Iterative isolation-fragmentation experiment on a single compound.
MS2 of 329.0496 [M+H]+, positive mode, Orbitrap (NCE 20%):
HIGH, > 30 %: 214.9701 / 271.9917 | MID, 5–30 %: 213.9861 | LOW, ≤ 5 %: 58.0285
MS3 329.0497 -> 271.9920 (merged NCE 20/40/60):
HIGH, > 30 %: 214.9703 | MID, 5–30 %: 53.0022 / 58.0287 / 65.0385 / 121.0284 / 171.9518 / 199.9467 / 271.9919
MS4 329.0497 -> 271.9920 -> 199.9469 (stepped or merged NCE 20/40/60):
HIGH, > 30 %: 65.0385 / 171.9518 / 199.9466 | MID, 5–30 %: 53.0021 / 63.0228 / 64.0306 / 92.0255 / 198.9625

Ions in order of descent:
C13H18BrN2O3+ -(C3H7N)-> C10H11BrNO3+ -(C3H6NO)-> C7H5BrO2+
{"formula": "C13H17BrN2O3", "smiles": "COc1cc(CNC2CC2)cc(Br)c1OCC(N)=O"}
